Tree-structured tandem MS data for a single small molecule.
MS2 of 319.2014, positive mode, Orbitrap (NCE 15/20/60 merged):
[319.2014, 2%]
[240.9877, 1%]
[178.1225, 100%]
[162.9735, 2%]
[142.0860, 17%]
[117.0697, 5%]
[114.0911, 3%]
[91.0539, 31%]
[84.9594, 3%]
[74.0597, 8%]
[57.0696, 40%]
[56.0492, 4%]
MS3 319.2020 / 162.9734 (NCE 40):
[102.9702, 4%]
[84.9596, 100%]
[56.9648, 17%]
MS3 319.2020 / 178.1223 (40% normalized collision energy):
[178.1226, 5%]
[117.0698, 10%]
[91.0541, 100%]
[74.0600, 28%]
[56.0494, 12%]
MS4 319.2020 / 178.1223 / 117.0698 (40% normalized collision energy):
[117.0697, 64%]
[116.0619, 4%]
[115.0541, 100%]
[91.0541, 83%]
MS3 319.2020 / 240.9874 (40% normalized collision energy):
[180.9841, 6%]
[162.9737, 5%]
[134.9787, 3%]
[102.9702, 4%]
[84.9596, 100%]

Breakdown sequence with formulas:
C18H27N2O3+, minus C7H11NO2 gives C11H16NO+, minus C2H7NO gives C9H9+
1. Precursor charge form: [M+H]+
2. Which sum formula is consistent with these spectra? C18H26N2O3
3. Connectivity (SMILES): CC(C)(C)C(=O)NCC(=O)N1CCOC(Cc2ccccc2)C1
